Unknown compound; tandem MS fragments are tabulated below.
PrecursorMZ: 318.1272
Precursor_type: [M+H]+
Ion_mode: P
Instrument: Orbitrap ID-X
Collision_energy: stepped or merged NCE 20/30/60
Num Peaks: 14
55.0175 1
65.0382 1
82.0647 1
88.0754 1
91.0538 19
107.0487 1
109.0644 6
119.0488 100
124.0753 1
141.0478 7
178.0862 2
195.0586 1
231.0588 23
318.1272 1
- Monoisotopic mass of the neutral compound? 317.1198
- Molecular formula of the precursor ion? C16H20N3O2S+
- Suggest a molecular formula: C16H19N3O2S
- Rings/DBs: 9
- Can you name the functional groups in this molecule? amide; tertiary amine; benzene ring; morpholine; thiazole
- SMILES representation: C(c1cnc(NC(=O)c2cccc(C)c2)s1)N1CCOCC1
